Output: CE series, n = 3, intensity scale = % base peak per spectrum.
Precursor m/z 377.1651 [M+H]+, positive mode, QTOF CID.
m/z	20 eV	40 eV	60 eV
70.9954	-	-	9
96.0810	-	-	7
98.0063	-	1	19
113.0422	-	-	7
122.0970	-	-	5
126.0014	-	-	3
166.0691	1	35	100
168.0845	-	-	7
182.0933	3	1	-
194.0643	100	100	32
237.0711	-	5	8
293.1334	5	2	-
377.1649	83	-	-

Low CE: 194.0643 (C10H12NOS+) most intense. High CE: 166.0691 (C9H12NS+) most intense.
{"formula": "C18H24N4O3S", "smiles": "COC1CC(c2nnc(C)o2)N(C(=O)c2sc(C3CCCC3)nc2C)C1"}
